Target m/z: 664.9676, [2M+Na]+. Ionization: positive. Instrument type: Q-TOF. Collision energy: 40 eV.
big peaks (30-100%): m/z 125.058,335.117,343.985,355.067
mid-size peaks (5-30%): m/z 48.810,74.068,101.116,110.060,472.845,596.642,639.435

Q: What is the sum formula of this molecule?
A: C11H12ClNO4S2
Q: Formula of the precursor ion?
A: C22H24Cl2N2NaO8S4+
Q: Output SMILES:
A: COCC(NS(=O)(=O)c1ccc(Cl)s1)c1ccco1
